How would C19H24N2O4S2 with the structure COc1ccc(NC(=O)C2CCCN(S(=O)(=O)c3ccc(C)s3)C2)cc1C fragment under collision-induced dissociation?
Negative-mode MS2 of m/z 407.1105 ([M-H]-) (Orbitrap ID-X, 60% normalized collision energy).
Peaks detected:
m, 5 to 30%: 63.9620 / 64.9698 / 120.0452 / 160.9735
s, over 30%: 97.0113 / 121.0530 / 148.0402 / 232.1218
